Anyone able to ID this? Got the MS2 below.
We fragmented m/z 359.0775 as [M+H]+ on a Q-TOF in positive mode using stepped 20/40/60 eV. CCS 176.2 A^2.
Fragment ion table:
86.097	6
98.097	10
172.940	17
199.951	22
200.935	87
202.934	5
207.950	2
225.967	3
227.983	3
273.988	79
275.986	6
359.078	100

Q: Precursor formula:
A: C15H21BrFN2O2+
Q: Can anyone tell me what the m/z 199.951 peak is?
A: C7H4BrFN+
Q: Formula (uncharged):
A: C15H20BrFN2O2
Q: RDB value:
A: 6
Q: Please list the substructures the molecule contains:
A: amide, alcohol, tertiary amine, benzene ring, piperidine, aryl fluoride, aryl bromide
Q: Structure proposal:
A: O=C(NC(CO)CN1CCCCC1)c1cc(Br)ccc1F
